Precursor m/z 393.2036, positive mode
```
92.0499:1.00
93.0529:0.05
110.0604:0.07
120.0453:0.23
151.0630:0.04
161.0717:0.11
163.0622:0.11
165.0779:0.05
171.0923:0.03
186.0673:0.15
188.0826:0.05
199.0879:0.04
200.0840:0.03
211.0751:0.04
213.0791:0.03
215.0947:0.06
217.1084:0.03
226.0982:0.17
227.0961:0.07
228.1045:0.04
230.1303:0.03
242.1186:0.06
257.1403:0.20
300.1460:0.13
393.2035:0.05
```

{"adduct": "[M+H]+", "formula": "C21H24N6O2", "fragments": "257.1403 C14H17N4O+; 226.0982 C13H12N3O+; 186.0673 C10H8N3O+; 120.0453 C7H6NO+; 92.0499 C6H6N+", "smiles": "C(=O)(NC1(C2CCN(c3ncnc4onc(C)c34)CC2)CC1)c1ncccc1C", "instrument": "Bruker timsTOF Pro 2", "collision_energy": "40 eV", "ccs": "188.1"}
